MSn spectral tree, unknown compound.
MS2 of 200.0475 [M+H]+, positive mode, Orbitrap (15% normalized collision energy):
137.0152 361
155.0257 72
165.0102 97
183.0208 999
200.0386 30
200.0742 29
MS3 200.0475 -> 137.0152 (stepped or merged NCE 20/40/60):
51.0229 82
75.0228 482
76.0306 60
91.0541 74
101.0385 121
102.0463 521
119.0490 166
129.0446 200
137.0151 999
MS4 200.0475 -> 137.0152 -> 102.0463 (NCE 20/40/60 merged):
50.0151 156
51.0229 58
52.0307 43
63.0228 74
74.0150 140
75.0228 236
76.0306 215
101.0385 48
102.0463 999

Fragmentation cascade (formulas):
C9H11ClNO2+ -(CH5NO2)-> C8H6Cl+ -(Cl)-> C8H6+
{"formula": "C9H10ClNO2", "smiles": "CC(N)(C(=O)O)c1ccc(Cl)cc1"}
